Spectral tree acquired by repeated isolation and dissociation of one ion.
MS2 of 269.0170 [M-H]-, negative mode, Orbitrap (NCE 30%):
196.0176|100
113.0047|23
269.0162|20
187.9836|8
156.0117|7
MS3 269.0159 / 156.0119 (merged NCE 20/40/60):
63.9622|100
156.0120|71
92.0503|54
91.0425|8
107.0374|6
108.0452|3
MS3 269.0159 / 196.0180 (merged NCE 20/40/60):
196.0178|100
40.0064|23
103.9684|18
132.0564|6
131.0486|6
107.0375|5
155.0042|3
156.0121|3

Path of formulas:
C9H9N4O2S2-, minus C3H3N3S gives C6H6NO2S-
{"formula": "C9H10N4O2S2", "smiles": "Cc1nnc(NS(=O)(=O)c2ccc(N)cc2)s1", "name": "sulfamethizole"}
